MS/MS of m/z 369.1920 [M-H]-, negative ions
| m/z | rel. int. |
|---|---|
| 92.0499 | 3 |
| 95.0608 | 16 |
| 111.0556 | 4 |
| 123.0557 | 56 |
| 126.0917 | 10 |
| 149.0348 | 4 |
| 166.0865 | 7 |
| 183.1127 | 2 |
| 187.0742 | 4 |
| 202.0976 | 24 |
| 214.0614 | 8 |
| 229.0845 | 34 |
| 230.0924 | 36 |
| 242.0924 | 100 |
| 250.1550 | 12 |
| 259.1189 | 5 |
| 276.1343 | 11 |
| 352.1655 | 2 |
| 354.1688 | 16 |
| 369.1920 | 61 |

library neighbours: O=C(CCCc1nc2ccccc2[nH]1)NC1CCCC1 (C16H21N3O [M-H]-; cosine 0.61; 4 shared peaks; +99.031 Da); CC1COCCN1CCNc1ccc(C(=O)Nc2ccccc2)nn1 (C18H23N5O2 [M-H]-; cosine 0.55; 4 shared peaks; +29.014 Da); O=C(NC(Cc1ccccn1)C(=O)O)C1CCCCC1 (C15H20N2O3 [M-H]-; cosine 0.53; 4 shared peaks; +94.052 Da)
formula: C20H26N4O3
precursor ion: C20H25N4O3-
fragments: 242.0924 C13H12N3O2-, 230.0924 C12H12N3O2-, 229.0845 C12H11N3O2-, 202.0976 C11H12N3O-, 123.0557 C6H7N2O-
rdbe: 10
smiles: Cc1c(NC(=O)CNC(=O)C2CCCCC2)c(=O)n(-c2ccccc2)n1C
instrument: Orbitrap ID-X
collision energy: NCE 20%
